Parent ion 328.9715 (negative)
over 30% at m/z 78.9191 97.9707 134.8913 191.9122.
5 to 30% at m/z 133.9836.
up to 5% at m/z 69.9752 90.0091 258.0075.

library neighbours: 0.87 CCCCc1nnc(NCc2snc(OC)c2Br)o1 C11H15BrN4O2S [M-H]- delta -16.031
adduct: [M-H]-
formula: C10H11BrN4O2S
diagnostic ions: 78.9191 = bromide
smiles: COc1nsc(CNc2nnc(C3CC3)o2)c1Br
name: N-[(4-bromo-3-methoxy-1,2-thiazol-5-yl)methyl]-5-cyclopropyl-1,3,4-oxadiazol-2-amine
instrument: Bruker timsTOF Pro 2
collision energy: 40 eV
ccs: 169.6
